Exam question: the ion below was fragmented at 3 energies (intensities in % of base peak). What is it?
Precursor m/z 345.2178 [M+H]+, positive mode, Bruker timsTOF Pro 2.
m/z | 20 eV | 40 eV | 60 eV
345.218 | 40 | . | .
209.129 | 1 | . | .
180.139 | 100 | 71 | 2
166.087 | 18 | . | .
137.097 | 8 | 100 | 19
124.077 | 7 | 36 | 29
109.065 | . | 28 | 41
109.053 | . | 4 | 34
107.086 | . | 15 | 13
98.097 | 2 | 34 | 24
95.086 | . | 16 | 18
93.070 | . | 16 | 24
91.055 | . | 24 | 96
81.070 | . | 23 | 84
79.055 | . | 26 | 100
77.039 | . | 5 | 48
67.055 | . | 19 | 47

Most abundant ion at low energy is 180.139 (C11H18NO+); at high energy it is 79.055 (C6H7+).
{"formula": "C20H28N2O3", "smiles": "C1CC2C(NC(C)CC(=O)Nc3ccccc3OC)C3(CCC3)C2O1"}
